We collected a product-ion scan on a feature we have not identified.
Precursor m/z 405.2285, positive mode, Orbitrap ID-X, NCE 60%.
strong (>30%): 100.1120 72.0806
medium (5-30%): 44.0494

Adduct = [M+H]+
Neutral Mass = 404.2212
Precursor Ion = C24H29N4O2+
Fragments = 100.1120 C6H14N+; 72.0806 C4H10N+; 44.0494 C2H6N+
Formula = C24H28N4O2
Rdbe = 13
Groups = ketone; methoxy; tertiary amine; benzene ring; imidazole
Smiles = CCN(CC)CCn1c2ccccc2n2c(C(C)=O)c(-c3ccc(OC)cc3)nc12
